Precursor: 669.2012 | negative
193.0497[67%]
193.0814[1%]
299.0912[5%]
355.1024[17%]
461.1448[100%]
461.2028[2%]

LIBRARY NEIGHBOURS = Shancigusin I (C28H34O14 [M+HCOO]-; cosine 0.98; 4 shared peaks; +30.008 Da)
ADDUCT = [M+HCOO]-
FORMULA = C29H36O15
PRECURSOR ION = C30H37O17-
GROUPS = ester, alcohol, methoxy, glycoside, benzene ring
SMILES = COc1cc(C=CC(=O)OCc2ccc(OC3OC(CO)C(O)C(O)C3O)cc2)ccc1OC1OC(CO)C(O)C(O)C1O
NAME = Bletilloside A
INSTRUMENT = Orbitrap ID-X
COLLISION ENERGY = NCE 20%
